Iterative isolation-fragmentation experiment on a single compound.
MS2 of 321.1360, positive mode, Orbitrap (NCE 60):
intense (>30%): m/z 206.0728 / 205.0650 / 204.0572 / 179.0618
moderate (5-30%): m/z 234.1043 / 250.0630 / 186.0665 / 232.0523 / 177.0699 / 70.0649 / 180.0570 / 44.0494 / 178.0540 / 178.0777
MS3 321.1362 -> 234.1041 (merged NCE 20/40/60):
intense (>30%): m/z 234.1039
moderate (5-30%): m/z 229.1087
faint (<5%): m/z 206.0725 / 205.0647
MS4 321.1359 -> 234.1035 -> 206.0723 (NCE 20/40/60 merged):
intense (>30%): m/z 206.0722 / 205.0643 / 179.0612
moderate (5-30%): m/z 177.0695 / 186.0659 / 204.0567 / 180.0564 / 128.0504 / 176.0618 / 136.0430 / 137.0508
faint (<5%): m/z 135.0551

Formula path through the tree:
C15H18FN4O3+ -(C3H5NO2)-> C12H13FN3O+ -(C2H4)-> C10H9FN3O+
{"adduct": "[M+H]+", "formula": "C15H17FN4O3", "smiles": "CCn1cc(C(=O)O)c(=O)c2cc(F)c(N3CCNCC3)nc21", "name": "enoxacin"}
